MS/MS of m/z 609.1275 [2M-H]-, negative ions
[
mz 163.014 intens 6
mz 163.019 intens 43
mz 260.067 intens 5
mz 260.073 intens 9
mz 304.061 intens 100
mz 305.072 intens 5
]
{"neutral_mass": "305.0675", "formula": "C13H11F4NO3", "fragments": "304.061 C13H10F4NO3-", "instrument": "Bruker timsTOF Pro 2", "collision_energy": "stepped 20/40/60 eV", "ccs": "222.2"}
